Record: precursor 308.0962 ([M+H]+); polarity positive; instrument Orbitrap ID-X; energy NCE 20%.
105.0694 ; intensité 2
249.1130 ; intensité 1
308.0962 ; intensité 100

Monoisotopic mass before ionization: 307.0892. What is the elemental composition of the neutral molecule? C16H13N5S. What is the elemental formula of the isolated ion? C16H14N5S+. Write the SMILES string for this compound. c1ccc(CCc2nn3c(-c4ccccn4)nnc3s2)cc1.
